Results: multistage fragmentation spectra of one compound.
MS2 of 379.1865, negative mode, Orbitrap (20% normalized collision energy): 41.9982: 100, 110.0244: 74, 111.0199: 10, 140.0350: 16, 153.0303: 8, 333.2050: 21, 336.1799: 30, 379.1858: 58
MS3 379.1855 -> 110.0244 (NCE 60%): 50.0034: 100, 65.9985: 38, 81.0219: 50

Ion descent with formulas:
C19H27N2O6- -(C14H23NO4)-> C5H4NO2-
What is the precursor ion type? [M-H]-. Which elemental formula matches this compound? C19H28N2O6. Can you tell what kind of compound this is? Nucleosides, nucleotides, and analogues > Pyrimidine nucleosides. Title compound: Simamycin. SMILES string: CC(C)=CCCC(C)=CCOCC1OC(n2ccc(=O)[nH]c2=O)C(O)C1O.
